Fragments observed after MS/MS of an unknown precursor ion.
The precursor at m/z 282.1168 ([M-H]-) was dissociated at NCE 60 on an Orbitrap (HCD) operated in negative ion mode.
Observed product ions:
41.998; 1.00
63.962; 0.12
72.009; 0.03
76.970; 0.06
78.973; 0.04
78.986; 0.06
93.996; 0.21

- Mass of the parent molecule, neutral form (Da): 283.1242
- PRECURSOR_FORMULA: C14H20NO3S-
- Fragment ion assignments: 93.996 CH4NO2S-, 78.986 CH3O2S-, 78.973 HNO2S-, 76.970 CHO2S-, 63.962 O2S-, 41.998 CNO-
- What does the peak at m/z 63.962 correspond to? O2S-
- Seeing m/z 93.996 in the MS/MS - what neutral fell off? C13H16O
- Telltale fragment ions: 41.998 = cyanate
- Suggest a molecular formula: C14H21NO3S
- Degrees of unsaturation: 5
- What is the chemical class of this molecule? Monoterpenoids
- Which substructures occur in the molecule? amide; sulfonamide; benzene ring
- Which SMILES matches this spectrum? CC(C)Cc1ccc(C(C)C(=O)NS(C)(=O)=O)cc1
- What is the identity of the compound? reparixin
